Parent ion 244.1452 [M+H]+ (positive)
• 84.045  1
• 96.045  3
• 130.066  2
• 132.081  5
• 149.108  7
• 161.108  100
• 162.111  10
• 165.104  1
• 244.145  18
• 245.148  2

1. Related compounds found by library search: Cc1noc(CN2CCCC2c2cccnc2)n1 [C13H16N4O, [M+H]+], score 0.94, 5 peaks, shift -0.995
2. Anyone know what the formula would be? C14H17N3O
3. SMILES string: Cc1cnc(CN2CCCC2c2cccnc2)o1
4. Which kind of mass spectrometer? Bruker timsTOF Pro 2
5. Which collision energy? 20 eV
